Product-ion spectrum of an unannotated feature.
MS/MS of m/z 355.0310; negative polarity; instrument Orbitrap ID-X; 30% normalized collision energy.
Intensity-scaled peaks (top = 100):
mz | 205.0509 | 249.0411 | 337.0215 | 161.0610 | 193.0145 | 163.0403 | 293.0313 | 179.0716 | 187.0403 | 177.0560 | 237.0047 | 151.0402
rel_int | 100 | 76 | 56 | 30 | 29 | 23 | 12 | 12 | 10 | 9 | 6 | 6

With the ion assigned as [M-H]-, the free molecule has mass 355.0310 + 1.0073 = 356.0383.
76 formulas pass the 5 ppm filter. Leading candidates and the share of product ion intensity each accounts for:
C11H12F3N2O6P -0.6 ppm, 100%
C14H12O11 +0.9 ppm, 100%
C12H12ClF3N2O5 -1.1 ppm, 96%
C15H16O6S2 -1.6 ppm, 100%
Result: C14H12O11 (+0.9 ppm, RDBE 9). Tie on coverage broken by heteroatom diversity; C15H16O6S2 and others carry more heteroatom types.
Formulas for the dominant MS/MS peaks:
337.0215 C14H9O10-, loss of water (H2O)
293.0313 C13H9O8-, loss of CH2O3
249.0411 C12H9O6-, loss of C2H2O5
193.0145 C9H5O5-, loss of C5H6O6
163.0403 C9H7O3-, loss of C5H4O8
Output: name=(2R)-2-[(3S)-3-carboxy-5,6,7-trihydroxy-1-oxo-3,4-dihydro-1H-2-benzopyran-4-yl]butanedioic acid; formula=C14H12O11; smiles=c12c(cc(O)c(O)c1O)C(=O)OC(C(=O)O)C2C(CC(=O)O)C(=O)O
Because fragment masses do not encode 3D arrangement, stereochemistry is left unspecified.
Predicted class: Benzenoids > Benzene and substituted derivatives
